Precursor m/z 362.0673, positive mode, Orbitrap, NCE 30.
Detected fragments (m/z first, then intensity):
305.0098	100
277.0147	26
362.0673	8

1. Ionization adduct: [M+H]+
2. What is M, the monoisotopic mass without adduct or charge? 361.0605
3. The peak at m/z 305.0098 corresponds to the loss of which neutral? C3H7N
4. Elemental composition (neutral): C15H12ClF4N3O
5. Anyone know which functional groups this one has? amide; benzene ring; imidazole; trifluoromethyl; aryl fluoride; aryl chloride
6. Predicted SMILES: Cn1cc(C(F)(F)F)nc1-c1cc(C(=O)NC2CC2)c(Cl)cc1F
